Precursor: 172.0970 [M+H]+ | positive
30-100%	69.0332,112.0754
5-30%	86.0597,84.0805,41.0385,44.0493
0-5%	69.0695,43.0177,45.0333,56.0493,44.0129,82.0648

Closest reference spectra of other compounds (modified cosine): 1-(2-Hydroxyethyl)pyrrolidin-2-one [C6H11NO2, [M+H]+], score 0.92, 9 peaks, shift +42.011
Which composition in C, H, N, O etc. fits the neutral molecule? C8H13NO3
Major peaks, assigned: 112.0754 C6H10NO+; 86.0597 C4H8NO+; 84.0805 C5H10N+; 69.0332 C4H5O+; 41.0385 C3H5+
Does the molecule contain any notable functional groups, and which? carboxylic acid, lactam
SMILES: CC(CC(=O)O)N1CCCC1=O
MS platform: Orbitrap ID-X
CE: NCE 60%
